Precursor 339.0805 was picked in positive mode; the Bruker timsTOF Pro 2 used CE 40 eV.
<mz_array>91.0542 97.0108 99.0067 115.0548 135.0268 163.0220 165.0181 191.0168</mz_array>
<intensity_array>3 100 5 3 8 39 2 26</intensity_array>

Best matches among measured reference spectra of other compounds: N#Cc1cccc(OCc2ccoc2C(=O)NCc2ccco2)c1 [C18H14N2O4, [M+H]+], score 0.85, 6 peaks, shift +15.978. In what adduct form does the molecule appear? [M+H]+. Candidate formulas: C26H10O (+0.2 ppm), C12H19ClF4O2S (+0.5 ppm), C18H14N2O3S (+2.1 ppm), C9H15ClN6O6 (-2.8 ppm), C11H14F3N4O3P (-6.9 ppm); 109 CHNOPSFCl formulas within 10 ppm. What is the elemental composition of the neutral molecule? C18H14N2O3S. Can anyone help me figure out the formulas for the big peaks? 191.0168 C10H7O2S+, 97.0108 C5H5S+. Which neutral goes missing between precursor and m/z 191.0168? C8H8N2O. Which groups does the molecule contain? amide; nitrile; benzene ring; furan; thiophene. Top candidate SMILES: N#Cc1cccc(OCc2ccoc2C(=O)NCc2ccsc2)c1.
